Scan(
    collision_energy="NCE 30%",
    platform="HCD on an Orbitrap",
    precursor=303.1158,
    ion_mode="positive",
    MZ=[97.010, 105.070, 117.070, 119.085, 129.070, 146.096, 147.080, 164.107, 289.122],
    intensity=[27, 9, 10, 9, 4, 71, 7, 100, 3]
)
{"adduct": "[M+H]+", "formula": "C16H18N2O2S", "groups": "urea, benzene ring, thiophene", "smiles": "C1c2ccccc2COC1CNC(=O)NCc1cccs1"}
